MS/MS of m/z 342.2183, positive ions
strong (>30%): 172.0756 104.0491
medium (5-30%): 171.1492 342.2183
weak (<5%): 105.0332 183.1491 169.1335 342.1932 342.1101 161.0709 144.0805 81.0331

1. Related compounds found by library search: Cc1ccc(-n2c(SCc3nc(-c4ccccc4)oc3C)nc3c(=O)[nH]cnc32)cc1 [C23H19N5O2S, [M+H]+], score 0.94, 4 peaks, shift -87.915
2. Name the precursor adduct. [M+H]+
3. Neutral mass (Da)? 341.2103
4. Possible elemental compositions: C11H29FN7O2P (+1.7 ppm), C20H27N3O2 (+2.0 ppm), C18H32NO3P (-2.8 ppm), C15H28ClN7 (+4.5 ppm); 15 CHNOPSFCl formulas within 5 ppm
5. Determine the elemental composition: C20H27N3O2
6. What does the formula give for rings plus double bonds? 9
7. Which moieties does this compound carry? tertiary amine; benzene ring; piperazine
8. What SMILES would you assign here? Cc1nc(-c2ccccc2)oc1CN1CCN(CC2CCCO2)CC1
9. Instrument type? Orbitrap ID-X
10. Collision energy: merged NCE 15/20/30/60
